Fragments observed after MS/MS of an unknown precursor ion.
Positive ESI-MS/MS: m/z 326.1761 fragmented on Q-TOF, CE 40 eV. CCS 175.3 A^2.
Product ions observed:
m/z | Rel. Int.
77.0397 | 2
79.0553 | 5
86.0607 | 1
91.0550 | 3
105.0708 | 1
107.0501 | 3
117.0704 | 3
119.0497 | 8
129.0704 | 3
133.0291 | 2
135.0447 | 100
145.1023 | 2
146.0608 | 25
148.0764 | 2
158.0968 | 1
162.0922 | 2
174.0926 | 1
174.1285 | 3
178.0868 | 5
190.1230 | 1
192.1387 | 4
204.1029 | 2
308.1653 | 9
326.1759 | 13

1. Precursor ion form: [M+H]+
2. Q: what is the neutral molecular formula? C20H23NO3
3. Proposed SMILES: O=C(O)c1ccccc1CN1CCC(c2ccccc2)C(CO)C1
